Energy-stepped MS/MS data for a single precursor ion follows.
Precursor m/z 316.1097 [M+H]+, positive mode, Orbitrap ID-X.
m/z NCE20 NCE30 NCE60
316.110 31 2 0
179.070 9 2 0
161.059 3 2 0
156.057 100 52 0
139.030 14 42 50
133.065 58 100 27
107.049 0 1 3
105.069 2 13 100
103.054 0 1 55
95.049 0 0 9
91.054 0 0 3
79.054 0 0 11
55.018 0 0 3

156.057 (C8H11ClN+) is most intense at low collision energy but is overtaken by 105.069 (C8H9+) at high collision energy.
Label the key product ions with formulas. 156.057 C8H11ClN+, 139.030 C8H8Cl+, 133.065 C9H9O+, 105.069 C8H9+, 103.054 C8H7+, 79.054 C6H7+. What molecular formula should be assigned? C18H18ClNO2. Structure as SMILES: O=C(NCCc1cccc(Cl)c1)C1COc2ccccc2C1.
